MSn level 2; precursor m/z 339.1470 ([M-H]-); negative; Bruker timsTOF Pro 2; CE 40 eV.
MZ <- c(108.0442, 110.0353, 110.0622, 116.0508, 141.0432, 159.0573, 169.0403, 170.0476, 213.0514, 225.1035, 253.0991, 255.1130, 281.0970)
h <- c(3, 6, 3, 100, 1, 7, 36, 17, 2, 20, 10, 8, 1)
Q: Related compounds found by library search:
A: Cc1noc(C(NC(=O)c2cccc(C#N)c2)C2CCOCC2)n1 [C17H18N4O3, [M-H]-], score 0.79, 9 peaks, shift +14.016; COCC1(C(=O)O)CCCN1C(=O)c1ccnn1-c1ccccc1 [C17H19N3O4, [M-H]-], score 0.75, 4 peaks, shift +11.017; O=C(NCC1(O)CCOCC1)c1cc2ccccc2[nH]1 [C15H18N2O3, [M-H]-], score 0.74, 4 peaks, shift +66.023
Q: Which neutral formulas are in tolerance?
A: C15H21FN4O4 (-1.2 ppm), C18H20N4O3 (+2.2 ppm), C14H26ClFN2O4 (-6.6 ppm); 48 CHNOPSFCl formulas within 10 ppm
Q: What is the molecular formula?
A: C18H20N4O3
Q: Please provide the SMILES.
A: O1CCC(C(NC(=O)c2ccc(C#N)cc2C)c2nc(C)no2)CC1
